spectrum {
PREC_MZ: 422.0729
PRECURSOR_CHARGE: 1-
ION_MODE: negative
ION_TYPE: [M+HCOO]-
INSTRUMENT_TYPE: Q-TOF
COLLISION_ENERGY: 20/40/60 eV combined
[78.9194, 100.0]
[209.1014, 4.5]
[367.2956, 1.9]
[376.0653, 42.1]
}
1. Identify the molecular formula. C17H20BrN3O2
2. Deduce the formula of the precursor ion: C18H21BrN3O4-
3. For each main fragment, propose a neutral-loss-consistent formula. 376.0653 C17H19BrN3O2-; 78.9194 Br-
4. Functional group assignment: amide; benzene ring; pyrazole; aryl bromide
5. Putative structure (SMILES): Cn1cc(C(=O)NCC2(c3cccc(Br)c3)CCOCC2)cn1
6. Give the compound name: N-{[4-(3-bromophenyl)oxan-4-yl]methyl}-1-methyl-1H-pyrazole-4-carboxamide
